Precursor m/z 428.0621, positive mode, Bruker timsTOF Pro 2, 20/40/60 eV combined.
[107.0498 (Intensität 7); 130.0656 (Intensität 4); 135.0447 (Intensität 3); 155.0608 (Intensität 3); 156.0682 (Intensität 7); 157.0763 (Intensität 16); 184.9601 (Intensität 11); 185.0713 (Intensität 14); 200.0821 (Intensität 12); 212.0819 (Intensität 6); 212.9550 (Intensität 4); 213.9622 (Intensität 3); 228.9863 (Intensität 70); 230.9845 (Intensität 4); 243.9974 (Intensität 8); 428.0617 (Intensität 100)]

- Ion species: [M+H]+
- Computed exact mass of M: 427.0532
- Anyone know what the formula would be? C20H18BrN3O3
- Give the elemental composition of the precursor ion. C20H19BrN3O3+
- Resolved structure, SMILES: COc1cc(Br)c(CNC(=O)c2cnnc(-c3ccccc3)c2)cc1OC
